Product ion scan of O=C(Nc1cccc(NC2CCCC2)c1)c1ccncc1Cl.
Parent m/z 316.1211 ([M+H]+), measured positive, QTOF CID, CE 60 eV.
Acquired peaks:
dominant (30-100%) | 84.9846 / 111.9955 / 114.0113 / 139.9905
intermediate (5-30%) | 76.0191 / 78.0345 / 92.0501 / 93.0340 / 93.0578 / 110.0607 / 130.0055 / 135.0556 / 140.0501 / 167.0610 / 168.0677 / 183.0800 / 184.0874 / 194.0718
minor (0-5%) | 108.0689 / 212.0825
Collision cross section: 181.8
